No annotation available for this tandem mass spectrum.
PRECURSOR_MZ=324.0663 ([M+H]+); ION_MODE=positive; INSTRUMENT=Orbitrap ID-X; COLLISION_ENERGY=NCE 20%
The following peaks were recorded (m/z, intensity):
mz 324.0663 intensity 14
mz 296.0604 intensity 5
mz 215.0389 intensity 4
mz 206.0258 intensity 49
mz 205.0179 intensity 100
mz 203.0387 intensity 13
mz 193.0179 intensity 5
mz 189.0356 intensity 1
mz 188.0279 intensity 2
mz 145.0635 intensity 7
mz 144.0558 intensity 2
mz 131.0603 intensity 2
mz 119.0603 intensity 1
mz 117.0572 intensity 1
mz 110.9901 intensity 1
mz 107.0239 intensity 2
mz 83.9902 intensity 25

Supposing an [M+H]+ ion, M works out to 324.0663 - 1.0073 = 323.0590 Da.
40 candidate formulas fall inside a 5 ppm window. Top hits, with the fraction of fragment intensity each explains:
C14H9N7OS +0.3 ppm, 100%
C11H10FN7O2S -3.2 ppm, 100%
C12H14N5O2PS -4.8 ppm, 100%
Parsimony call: C14H9N7OS (+0.3 ppm, RDBE 14) beats C11H10FN7O2S, which covers the fragments equally but needs more heteroatom kinds.
With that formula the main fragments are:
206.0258 C8H6N4OS+, loss of C6H4N3
205.0179 C8H5N4OS+, loss of C6H5N3
193.0179 C7H5N4OS+, loss of C7H5N3
Annotation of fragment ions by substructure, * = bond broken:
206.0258 *Cc1nnc2sc(-c3ccco3)nn12
205.0179 *Cc1nnc2sc(-c3ccco3)nn12
193.0179 *c1nnc2sc(-c3ccco3)nn12
So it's c1coc(-c2nn3c(Cn4nnc5ccccc54)nnc3s2)c1, which fits C14H9N7OS.
